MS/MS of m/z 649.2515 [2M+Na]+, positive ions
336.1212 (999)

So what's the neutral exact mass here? 313.1314. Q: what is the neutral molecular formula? C18H19NO4. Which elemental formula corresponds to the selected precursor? C36H38N2NaO8+. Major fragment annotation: 336.1212 C18H19NNaO4+. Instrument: Bruker timsTOF Pro 2. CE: 40 eV. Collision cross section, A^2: 249.5.
